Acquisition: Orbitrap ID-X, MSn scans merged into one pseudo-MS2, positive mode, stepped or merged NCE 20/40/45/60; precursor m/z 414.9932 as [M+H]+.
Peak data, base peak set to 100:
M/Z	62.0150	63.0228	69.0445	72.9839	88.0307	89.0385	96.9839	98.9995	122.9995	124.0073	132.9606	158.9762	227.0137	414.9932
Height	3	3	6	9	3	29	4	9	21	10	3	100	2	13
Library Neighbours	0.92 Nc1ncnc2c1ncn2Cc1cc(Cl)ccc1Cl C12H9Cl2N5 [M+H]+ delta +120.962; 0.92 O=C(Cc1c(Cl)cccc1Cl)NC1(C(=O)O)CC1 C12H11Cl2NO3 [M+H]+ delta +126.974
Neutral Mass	413.9860
Formula	C18H14Cl4N2O
Fragments	158.9762 C7H5Cl2+, 124.0073 C7H5Cl+, 122.9995 C7H4Cl+, 89.0385 C7H5+, 69.0445 C3H5N2+
Class	Benzylethers
Name	Isoconazole
Smiles	C(OC(Cn1ccnc1)c1ccc(Cl)cc1Cl)c1c(Cl)cccc1Cl
